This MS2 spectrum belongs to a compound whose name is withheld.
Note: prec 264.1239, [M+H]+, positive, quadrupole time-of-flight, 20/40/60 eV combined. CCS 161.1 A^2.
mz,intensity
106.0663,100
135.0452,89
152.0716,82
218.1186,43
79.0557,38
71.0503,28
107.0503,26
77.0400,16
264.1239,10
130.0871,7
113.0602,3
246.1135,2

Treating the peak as [M+H]+ leaves a neutral of 264.1239 - 1.0073 = 263.1166 Da.
16 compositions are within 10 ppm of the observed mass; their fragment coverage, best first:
C7H17N7O2S +0.7 ppm, 100%
C14H17NO4 +3.3 ppm, 100%
C7H14FN7O3 +9.2 ppm, 100%
C8H18N5O3P +7.2 ppm, 80%
C12H14FN5O -6.1 ppm, 79%
Tie-break: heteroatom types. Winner C14H17NO4 (+3.3 ppm, RDBE 7); runner-up C7H17N7O2S needs more element kinds.
Diagnostic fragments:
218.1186 C13H16NO2+, loss of formic acid (or H2O + CO) (CH2O2)
152.0716 C8H10NO2+, loss of C6H8O2
135.0452 C8H7O2+, loss of C6H11NO2
130.0871 C6H12NO2+, loss of C8H6O2
107.0503 C7H7O+, loss of C7H11NO3
106.0663 C7H8N+, loss of C7H10O4
79.0557 C6H7+, loss of C8H11NO4
77.0400 C6H5+, loss of C8H13NO4; phenyl
71.0503 C4H7O+, loss of C10H11NO3
Likely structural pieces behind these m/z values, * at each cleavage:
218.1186 *C(NC(=O)CC1CCCO1)c1ccccc1
152.0716 *NC(C(=O)O)c1ccccc1
135.0452 *C(C(=O)O)c1ccccc1
130.0871 *NC(=O)CC1CCCO1
The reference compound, O=C(CC1CCCO1)NC(C(=O)O)c1ccccc1, has the formula C14H17NO4.
